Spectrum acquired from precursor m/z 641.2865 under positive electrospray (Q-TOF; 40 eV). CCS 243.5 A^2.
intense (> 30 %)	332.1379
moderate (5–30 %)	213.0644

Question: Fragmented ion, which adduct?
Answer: [2M+Na]+
Question: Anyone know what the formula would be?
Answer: C18H19N3O2
Question: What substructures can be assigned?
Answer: amide; urea; benzene ring
Question: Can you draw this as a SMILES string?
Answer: NC(=O)c1cccc(CCNC(=O)N2Cc3ccccc3C2)c1
